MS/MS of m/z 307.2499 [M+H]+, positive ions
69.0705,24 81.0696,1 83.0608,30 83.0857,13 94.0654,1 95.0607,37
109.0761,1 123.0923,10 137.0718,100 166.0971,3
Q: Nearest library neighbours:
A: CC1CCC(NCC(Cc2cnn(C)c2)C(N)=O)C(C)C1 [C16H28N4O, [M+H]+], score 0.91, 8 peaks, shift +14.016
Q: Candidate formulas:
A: C17H30N4O (+2.2 ppm), C15H35N2O2P (-3.2 ppm), C16H35ClN2O (-3.8 ppm), C16H34O5 (+6.5 ppm), C10H27FN10 (+7.2 ppm); 7 CHNOPSFCl formulas within 10 ppm
Q: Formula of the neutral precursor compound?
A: C17H30N4O
Q: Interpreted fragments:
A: 137.0718 C7H9N2O+; 95.0607 C5H7N2+; 83.0608 C4H7N2+
Q: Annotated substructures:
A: amide; secondary amine; pyrazole
Q: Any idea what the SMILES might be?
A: C1CC(NCC(Cc2cnn(C)c2)C(N)=O)C(C)CC1(C)C
Q: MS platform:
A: Bruker timsTOF Pro 2
Q: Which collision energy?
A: 60 eV
Q: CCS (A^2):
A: 169.5
